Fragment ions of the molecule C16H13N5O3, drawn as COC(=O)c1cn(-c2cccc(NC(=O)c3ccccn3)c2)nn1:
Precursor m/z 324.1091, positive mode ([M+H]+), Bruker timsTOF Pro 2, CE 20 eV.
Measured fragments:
324.1096 39 C16H14N5O3+
310.0944 8 C15H12N5O3+
292.0831 57 C15H10N5O2+
278.0926 22
264.0770 32
246.0665 68
236.0819 100
224.0824 19
217.0603 2
190.0741 2
106.0292 46 C6H4NO+
78.0343 41 C5H4N+
